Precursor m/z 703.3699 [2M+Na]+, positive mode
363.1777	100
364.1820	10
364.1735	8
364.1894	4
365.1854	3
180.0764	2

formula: C19H24N4O2
precursor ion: C38H48N8NaO4+
rdbe: 10
smiles: C=CCOCC(=O)N1Cc2cnn(-c3ccncc3)c2CC(C)(C)C1
instrument: Bruker timsTOF Pro 2
collision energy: 60 eV
ccs: 269.9
